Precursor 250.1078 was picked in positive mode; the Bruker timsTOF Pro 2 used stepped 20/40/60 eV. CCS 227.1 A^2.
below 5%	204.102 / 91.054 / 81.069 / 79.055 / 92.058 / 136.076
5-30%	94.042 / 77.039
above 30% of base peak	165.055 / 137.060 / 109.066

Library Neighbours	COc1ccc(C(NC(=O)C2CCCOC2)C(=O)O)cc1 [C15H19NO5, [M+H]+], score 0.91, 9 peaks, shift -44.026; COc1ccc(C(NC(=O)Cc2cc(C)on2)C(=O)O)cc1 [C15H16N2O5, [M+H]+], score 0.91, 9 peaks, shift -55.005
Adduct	[M+H]+
Candidate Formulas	C13H15NO4 (+1.7 ppm), C11H17F2NOS (+2.5 ppm), C10H16FNO5 (-2.9 ppm); 10 CHNOPSFCl formulas within 10 ppm
Formula	C13H15NO4
Diagnostic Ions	91.054 = benzyl/tropylium; 77.039 = phenyl
Rdbe	7
Smiles	COc1ccc(C(NC(=O)C2CC2)C(=O)O)cc1
